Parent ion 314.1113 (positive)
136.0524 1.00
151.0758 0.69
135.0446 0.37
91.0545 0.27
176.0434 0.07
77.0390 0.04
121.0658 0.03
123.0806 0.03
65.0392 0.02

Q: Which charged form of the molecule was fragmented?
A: [M+H]+
Q: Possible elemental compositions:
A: C14H14F3N3O2 (+0.7 ppm), C9H15ClF3N7 (+3.4 ppm), C10H21FN3O3PS (+4.8 ppm), C14H17F2N3OS (-6.4 ppm), C8H16F5N3O4 (-6.6 ppm); 46 CHNOPSFCl formulas within 10 ppm
Q: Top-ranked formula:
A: C14H14F3N3O2
Q: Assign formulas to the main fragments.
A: 176.0434 C6H5F3N3+, 151.0758 C9H11O2+, 135.0446 C8H7O2+, 91.0545 C7H7+, 77.0390 C6H5+
Q: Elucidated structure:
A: COc1cccc(CNc2nccc(C(F)(F)F)n2)c1OC
Q: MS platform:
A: Bruker timsTOF Pro 2
Q: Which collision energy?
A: 20/40/60 eV combined
Q: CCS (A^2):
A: 166.1
